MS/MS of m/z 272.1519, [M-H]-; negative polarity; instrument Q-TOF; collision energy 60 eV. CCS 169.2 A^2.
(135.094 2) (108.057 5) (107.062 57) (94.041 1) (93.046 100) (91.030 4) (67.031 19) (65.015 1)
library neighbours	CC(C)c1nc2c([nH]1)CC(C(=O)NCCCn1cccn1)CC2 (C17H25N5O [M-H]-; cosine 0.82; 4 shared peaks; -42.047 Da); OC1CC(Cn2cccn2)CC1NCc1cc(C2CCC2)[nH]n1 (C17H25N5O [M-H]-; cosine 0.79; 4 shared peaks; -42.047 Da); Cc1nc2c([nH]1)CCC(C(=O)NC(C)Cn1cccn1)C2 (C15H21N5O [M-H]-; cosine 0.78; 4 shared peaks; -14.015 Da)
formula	C14H19N5O
smiles	Cc1ncc(C(=O)NC(C)c2cn[nH]c2)c(C(C)C)n1
